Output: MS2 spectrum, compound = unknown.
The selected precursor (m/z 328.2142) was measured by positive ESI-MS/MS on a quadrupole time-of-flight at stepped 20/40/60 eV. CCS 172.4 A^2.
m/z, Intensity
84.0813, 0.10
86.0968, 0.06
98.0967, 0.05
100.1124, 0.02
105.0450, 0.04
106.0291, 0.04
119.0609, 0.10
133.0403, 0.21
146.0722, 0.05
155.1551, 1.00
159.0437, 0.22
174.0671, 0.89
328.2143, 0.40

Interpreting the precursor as [M+H]+ gives M = 328.2142 - 1.0073, i.e. 327.2069 Da.
Against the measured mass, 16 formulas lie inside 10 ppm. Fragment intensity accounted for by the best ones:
C15H26FN5O2 -0.4 ppm, 50%
C16H30N3O2P -2.0 ppm, 50%
C10H27ClFN9 +2.2 ppm, 85%
C18H25N5O +3.1 ppm, 100%
C15H29N5OS -7.2 ppm, 50%
Highest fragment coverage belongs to C18H25N5O, which deviates by +3.1 ppm and has RDBE 9.
Annotated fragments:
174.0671 C9H8N3O+, loss of C9H18N2
159.0437 C8H5N3O+, loss of C10H21N2
155.1551 C9H19N2+, loss of C9H7N3O
133.0403 C7H5N2O+, loss of C11H21N3
84.0813 C5H10N+, loss of C13H16N4O
Suggested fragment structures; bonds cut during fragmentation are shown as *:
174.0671 *C(=O)c1c[nH]cc1-c1cnn(C)c1
159.0437 *C(=O)c1c[nH]cc1-c1cnn(*)c1
155.1551 *N1CCN(C2CC2)CC(C)C1
Formula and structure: C18H25N5O; CC1CN(C(=O)c2c[nH]cc2-c2cnn(C)c2)CCN(C2CC2)C1
